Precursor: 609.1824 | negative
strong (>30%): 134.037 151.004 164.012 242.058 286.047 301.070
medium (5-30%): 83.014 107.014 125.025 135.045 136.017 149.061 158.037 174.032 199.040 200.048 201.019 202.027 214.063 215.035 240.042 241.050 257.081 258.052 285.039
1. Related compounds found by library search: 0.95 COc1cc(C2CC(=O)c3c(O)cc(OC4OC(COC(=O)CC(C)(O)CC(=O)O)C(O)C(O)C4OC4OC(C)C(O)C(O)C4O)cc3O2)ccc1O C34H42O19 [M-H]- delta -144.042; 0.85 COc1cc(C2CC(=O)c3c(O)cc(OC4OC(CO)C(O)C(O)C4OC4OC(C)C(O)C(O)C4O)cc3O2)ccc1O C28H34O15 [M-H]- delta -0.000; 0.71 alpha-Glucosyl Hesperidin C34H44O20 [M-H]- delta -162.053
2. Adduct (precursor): [M-H]-
3. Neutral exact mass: 610.1898
4. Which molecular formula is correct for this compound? C28H34O15
5. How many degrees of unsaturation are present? 12
6. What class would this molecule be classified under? Flavonoid glycosides
7. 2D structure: O1c2cc(OC3OC(CO)C(O)C(O)C3OC3OC(C)C(O)C(O)C3O)cc(O)c2C(=O)CC1c1ccc(OC)c(O)c1
8. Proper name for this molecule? Neohesperidin
9. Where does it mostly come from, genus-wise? Citrus
10. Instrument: Orbitrap ID-X
11. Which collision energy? NCE 60
